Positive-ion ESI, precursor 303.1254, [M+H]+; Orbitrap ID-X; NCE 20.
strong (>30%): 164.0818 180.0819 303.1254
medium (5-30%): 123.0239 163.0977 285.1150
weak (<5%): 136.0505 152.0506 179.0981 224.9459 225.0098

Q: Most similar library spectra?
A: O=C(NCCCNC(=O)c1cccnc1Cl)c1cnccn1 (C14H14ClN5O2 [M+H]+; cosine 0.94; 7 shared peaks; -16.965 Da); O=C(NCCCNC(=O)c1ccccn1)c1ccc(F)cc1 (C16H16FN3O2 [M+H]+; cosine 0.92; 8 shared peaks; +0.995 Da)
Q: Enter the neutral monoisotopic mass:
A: 302.1179
Q: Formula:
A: C15H15FN4O2
Q: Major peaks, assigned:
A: 285.1150 C15H14FN4O+; 180.0819 C10H11FNO+; 164.0818 C8H10N3O+; 163.0977 C8H11N4+; 136.0505 C6H6N3O+; 123.0239 C7H4FO+
Q: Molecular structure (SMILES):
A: O=C(NCCCNC(=O)c1ccccc1F)c1cnccn1
